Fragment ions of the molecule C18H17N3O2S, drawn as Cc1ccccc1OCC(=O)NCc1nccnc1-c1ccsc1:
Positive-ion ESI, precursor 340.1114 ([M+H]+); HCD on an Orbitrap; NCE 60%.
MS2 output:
large: 175.032. medium: 91.054,121.064,131.060,134.006,152.016,174.024. small: 93.069,97.010,109.064,119.060,122.006,148.021,171.079,173.017,176.040,187.032,190.043.
